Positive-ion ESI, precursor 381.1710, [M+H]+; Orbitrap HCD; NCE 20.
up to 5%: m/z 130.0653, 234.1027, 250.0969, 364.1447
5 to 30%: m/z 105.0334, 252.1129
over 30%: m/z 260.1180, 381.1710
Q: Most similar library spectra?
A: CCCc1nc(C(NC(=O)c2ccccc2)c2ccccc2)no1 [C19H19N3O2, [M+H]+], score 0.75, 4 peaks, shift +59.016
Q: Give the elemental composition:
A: C24H20N4O
Q: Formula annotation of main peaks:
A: 260.1180 C17H14N3+; 252.1129 C15H14N3O+; 250.0969 C15H12N3O+; 234.1027 C15H12N3+; 105.0334 C7H5O+
Q: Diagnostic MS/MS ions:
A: 105.0334 = benzoyl
Q: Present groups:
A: amide; benzene ring; indole; imidazole
Q: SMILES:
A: O=C(NC(Cc1c[nH]c2ccccc12)c1nc2ccccc2[nH]1)c1ccccc1
